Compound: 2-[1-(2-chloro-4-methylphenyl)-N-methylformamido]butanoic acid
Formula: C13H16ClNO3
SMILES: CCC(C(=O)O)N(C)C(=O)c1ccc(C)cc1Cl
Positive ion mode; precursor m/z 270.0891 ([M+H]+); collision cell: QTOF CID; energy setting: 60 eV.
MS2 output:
Large: m/z 89.0393; 99.0003; 125.0157
Medium: m/z 72.9845; 153.0106
CCS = 156.6
